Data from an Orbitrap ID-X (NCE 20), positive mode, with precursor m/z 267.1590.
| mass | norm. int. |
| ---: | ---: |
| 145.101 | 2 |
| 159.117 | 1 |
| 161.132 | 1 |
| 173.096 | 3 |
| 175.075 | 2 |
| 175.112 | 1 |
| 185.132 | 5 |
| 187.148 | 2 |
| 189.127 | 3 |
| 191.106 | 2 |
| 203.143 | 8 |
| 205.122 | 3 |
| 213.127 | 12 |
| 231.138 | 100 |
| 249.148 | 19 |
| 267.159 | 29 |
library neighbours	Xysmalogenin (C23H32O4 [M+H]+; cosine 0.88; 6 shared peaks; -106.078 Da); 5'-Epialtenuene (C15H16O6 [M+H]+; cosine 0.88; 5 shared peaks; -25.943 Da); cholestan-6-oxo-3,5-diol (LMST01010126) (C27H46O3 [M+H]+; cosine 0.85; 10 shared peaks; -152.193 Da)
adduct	[M+H]+
neutral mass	266.1518
formula	C15H22O4
fragments	249.148 C15H21O3+, 231.138 C15H19O2+, 213.127 C15H17O+, 203.143 C14H19O+, 185.132 C14H17+
class	Terpene lactones
name	Zedoalactone c
smiles	CC1=C2CC3C(CCC3(C)O)C(C)(O)CC2OC1=O
main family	Zingiberaceae
